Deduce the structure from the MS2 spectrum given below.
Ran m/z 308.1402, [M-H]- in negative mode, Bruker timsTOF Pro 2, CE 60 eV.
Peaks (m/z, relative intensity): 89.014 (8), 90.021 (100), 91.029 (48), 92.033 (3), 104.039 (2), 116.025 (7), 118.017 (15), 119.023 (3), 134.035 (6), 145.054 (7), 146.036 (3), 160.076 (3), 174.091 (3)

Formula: C18H19N3O2
Smiles: COc1ccc2c(c1)C(C)CN(C(=O)c1cc(C#N)c[nH]1)CC2
